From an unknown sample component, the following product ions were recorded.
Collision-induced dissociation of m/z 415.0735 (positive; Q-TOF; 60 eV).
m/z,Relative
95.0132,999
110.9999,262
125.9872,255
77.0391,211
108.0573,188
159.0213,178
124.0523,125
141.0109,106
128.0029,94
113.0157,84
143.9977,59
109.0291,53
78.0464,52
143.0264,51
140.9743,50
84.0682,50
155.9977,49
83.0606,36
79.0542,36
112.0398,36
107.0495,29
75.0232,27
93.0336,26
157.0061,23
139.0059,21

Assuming [M+H]+, what neutral mass results? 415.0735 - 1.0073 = 414.0662 Da.
Formula: C17H19ClN2O6S, +2.4 ppm, RDBE 9 (one of 290 candidates at 10 ppm).
Observed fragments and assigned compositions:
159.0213 C7H8ClO2+, loss of C10H12N2O4S
141.0109 C7H6ClO+, loss of C10H14N2O5S
113.0157 C6H6Cl+, loss of C11H14N2O6S
110.9999 C6H4Cl+, loss of C11H16N2O6S
109.0291 C6H5O2+, loss of C11H15ClN2O4S
95.0132 C5H3O2+, loss of C12H17ClN2O4S
77.0391 C6H5+, loss of C11H15ClN2O6S; phenyl
Structural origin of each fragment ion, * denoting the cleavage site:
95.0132 *C(=O)c1ccco1
Compound: COc1cc(S(=O)(=O)N2CCN(C(=O)c3ccco3)CC2)c(OC)cc1Cl; Formula: C17H19ClN2O6S
